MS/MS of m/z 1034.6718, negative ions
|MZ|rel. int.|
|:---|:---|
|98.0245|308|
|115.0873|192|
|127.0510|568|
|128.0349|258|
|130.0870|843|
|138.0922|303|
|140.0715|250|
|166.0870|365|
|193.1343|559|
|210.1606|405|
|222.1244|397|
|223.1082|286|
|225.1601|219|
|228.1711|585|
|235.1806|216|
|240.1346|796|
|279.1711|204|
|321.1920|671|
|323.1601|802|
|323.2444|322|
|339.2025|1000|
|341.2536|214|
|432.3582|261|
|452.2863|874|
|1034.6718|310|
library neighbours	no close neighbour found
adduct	[M-H]-
formula	C53H93N7O13
smiles	CC(C)CCCCCCCCCC1CC(=O)NC(CCC(=O)O)C(=O)NC(CC(C)C)C(=O)NC(CC(C)C)C(=O)NC(C(C)C)C(=O)NC(CC(=O)O)C(=O)NC(CC(C)C)C(=O)NC(CC(C)C)C(=O)O1
name	Surfactin
reported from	Bacillus subtilis, Bacillus mojavensis, among others
instrument	Orbitrap ID-X
collision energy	stepped or merged NCE 20/45/60
